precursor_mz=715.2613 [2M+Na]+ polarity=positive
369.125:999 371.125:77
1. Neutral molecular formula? C18H22N2O3S
2. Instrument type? Bruker timsTOF Pro 2
3. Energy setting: 40 eV
4. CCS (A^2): 267.3
